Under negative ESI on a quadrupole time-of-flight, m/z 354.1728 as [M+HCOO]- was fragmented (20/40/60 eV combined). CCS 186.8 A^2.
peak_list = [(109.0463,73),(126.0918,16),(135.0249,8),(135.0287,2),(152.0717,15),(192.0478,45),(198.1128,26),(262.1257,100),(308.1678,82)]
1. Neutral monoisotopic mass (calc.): 309.1740
2. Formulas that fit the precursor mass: C10H24FN7OS (-0.4 ppm), C17H24FNO3 (+1.9 ppm), C13H23N7S (+3.3 ppm); 20 CHNOPSFCl formulas within 10 ppm
3. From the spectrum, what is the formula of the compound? C17H24FNO3
4. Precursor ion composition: C18H25FNO5-
5. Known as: N-[(3-ethoxy-1-hydroxy-2,2-dimethylcyclobutyl)methyl]-2-(3-fluorophenyl)acetamide
6. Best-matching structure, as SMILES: CCOC1CC(O)(CNC(=O)Cc2cccc(F)c2)C1(C)C
